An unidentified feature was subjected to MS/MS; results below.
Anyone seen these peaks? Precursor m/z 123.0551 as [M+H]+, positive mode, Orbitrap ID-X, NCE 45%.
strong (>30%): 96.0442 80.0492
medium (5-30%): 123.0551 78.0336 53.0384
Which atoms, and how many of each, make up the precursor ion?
C6H7N2O+
Suggest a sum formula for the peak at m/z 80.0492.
C5H6N+
Losses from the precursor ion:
CHNO (isocyanic acid) to 80.0492, CH3NO (formamide (or NH3 + CO)) to 78.0336
Molecular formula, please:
C6H6N2O
Biosynthetic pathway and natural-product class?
Alkaloids; Nicotinic acid alkaloids
Groups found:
amide; pyridine
Q: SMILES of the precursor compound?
NC(=O)c1cccnc1
Name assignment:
nicotinamide
What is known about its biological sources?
Homo sapiens, Crocus sativus, among others
